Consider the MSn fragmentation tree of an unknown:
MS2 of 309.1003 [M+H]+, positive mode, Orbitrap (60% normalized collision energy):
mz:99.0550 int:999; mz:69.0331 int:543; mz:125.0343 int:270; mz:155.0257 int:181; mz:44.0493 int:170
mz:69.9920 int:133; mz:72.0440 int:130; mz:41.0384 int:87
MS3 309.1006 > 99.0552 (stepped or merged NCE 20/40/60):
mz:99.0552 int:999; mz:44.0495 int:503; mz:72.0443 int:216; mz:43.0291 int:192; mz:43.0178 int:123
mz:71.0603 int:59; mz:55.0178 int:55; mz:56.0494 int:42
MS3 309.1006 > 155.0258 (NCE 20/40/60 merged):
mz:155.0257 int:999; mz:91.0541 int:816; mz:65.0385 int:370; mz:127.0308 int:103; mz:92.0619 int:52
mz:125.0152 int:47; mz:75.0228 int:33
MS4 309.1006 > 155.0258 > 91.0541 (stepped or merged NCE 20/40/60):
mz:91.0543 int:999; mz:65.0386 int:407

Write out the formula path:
C15H18ClN2O3+ -(C11H11ClO2)-> C4H7N2O+
C15H18ClN2O3+ -(C7H10N2O2)-> C8H8ClO+ -(CHClO)-> C7H7+
formula	C15H17ClN2O3
smiles	Cc1cc(NC(=O)CCCOc2ccc(Cl)cc2C)no1
